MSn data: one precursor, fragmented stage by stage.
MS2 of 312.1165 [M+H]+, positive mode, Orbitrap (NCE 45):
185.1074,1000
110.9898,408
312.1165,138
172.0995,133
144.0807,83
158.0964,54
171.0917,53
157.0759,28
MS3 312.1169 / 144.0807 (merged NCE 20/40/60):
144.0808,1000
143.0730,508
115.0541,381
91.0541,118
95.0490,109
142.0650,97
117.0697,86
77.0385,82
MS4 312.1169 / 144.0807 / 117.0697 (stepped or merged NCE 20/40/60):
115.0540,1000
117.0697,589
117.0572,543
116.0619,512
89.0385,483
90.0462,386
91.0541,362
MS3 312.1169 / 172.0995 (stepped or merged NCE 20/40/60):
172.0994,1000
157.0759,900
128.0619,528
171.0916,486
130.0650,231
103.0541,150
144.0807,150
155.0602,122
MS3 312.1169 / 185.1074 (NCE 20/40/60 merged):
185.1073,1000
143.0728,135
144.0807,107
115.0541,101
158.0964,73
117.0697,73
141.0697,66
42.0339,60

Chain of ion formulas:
C17H18N3OS+, minus C6H6NOS gives C11H12N2+
C17H18N3OS+, minus C5H5NOS gives C12H13N2+
Q: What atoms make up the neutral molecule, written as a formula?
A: C17H17N3OS
Q: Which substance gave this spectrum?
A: N-{2-[4-(1-methyl-1H-pyrazol-5-yl)phenyl]ethyl}thiophene-3-carboxamide
Q: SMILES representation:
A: Cn1nccc1-c1ccc(CCNC(=O)c2ccsc2)cc1
